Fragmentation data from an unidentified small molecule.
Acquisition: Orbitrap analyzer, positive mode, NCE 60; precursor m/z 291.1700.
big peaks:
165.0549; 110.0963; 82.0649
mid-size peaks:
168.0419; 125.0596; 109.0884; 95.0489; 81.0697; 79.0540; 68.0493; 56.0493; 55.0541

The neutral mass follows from [M+H]+ as 291.1700 - 1.0073 = 290.1627 Da.
Even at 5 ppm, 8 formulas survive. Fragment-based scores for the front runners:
C16H22N2O3 -1.1 ppm, 97%
C10H23N6O2P +2.5 ppm, 61%
C9H22N8OS -3.5 ppm, 94%
Most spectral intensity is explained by C16H22N2O3; it sits at -1.1 ppm with RDBE 7.
Major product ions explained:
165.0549 C9H9O3+, loss of C7H14N2
110.0963 C7H12N+, loss of C9H11NO3
82.0649 C5H8N+, loss of C11H15NO3
81.0697 C6H9+, loss of C10H14N2O3
79.0540 C6H7+, loss of C10H16N2O3
68.0493 C4H6N+, loss of C12H17NO3
55.0541 C4H7+, loss of C12H16N2O3
Parts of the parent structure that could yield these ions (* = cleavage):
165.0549 *C(=O)c1cc(OC)ccc1OC
110.0963 *C1CN2CCC1CC2
82.0649 *C1CCN(*)CC1
Identified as COc1ccc(OC)c(C(=O)NC2CN3CCC2CC3)c1 (molecular formula C16H22N2O3).
